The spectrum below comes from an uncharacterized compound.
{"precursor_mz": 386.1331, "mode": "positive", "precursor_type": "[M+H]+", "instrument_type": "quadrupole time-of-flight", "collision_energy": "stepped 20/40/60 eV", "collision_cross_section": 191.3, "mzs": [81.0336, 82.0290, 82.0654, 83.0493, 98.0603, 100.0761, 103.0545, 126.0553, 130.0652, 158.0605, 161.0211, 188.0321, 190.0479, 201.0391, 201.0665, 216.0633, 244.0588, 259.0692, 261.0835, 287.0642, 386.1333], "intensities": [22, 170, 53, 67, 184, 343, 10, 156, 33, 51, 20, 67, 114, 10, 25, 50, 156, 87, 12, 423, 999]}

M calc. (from [M+H]+): 386.1331 - 1.0073 = 385.1258 Da
Elemental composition C17H18F3N3O4 (+2.3 ppm, RDBE 9), picked from 119 formulas within 10 ppm.
Peak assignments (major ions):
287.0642 C12H10F3N2O3+, loss of C5H9NO
244.0588 C11H9F3NO2+, loss of C6H10N2O2
100.0761 C5H10NO+, loss of C12H9F3N2O3; methylene-morpholinium
98.0603 C5H8NO+, loss of C12H11F3N2O3
82.0290 C4H4NO+, loss of C13H15F3N2O3
For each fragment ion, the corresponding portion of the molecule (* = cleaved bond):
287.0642 *C(=O)NC1CCN(c2cccc(OC(F)(F)F)c2)C1=O
244.0588 *C1CCN(c2cccc(OC(F)(F)F)c2)C1=O
100.0761 *N1CC2CC1CO2
98.0603 *N1CC2CC1CO2
Structure: O=C1C(NC(=O)N2CC3CC2CO3)CCN1c1cccc(OC(F)(F)F)c1 (C17H18F3N3O4).
Stereo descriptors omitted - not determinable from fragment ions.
